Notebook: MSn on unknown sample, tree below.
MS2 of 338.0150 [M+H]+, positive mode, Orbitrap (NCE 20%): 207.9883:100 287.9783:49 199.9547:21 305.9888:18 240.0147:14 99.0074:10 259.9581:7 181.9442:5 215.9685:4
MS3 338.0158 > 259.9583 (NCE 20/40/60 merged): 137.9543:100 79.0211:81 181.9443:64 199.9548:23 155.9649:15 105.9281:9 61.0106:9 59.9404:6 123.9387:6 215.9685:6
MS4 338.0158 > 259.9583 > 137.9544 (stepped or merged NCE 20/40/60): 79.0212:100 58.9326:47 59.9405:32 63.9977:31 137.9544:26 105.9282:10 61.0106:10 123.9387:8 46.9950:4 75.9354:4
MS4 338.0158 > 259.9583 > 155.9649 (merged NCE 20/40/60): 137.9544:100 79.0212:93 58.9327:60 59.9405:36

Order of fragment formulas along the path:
C14H12NO5S2+ -(C2H8NO2)-> C12H4O3S2+
{"formula": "C14H11NO5S2", "class": "Bi- and oligothiophenes", "smiles": "COC(=O)c1sc(-c2cccs2)cc1NC(=O)C=CC(=O)O"}
